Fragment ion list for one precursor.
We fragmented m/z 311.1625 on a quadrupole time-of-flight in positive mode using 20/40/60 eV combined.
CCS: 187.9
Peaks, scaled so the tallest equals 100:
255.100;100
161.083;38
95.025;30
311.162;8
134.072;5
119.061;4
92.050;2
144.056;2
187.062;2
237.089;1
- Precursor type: [M+H-CH3OH]+
- Write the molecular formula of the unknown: C17H22N6O2
- Give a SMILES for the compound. c1(C)nccnc1C(=O)N1CC(c2nc(COC)n[nH]2)C(C2CC2)C1
